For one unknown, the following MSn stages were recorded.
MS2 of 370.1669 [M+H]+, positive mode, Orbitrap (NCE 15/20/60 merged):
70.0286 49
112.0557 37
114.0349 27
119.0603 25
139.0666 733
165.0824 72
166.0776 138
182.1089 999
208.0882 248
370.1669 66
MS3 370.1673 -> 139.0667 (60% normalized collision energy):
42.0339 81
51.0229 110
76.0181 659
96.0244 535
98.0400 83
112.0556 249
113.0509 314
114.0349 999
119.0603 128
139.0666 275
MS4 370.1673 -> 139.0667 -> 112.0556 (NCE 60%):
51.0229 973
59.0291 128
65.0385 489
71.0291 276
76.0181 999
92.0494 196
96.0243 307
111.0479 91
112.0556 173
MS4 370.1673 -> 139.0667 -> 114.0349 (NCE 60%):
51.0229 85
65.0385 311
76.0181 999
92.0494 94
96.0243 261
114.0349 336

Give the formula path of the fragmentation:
C19H21FN5O2+ -(C12H13N3O2)-> C7H8FN2+ -(CHN)-> C6H7FN+
Which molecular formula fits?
C19H20FN5O2
Proposed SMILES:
O=C1NCCc2ccc(NC(=O)N3CCN(c4ncccc4F)CC3)cc21
